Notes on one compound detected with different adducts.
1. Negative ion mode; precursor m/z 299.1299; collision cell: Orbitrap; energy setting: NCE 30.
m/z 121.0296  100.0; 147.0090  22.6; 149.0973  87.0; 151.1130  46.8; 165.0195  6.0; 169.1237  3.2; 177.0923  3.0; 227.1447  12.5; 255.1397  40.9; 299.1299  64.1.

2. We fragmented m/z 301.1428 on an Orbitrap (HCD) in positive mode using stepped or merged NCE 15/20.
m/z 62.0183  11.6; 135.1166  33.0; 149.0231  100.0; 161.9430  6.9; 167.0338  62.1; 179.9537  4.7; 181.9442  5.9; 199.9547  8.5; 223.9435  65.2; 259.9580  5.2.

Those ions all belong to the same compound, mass 300.1372 from 299.1299 as [M-H]-, 300.1355 from 301.1428 as [M+H]+.
Molecular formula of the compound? C18H20O4
Assign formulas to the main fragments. from the [M-H]- precursor, 255.1397 C17H19O2-, 151.1130 C10H15O-, 149.0973 C10H13O-, 147.0090 C8H3O3-, 121.0296 C7H5O2-
Molecular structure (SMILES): O=C(O)c1ccccc1C(=O)OC1CC2CC1C1CCCC21
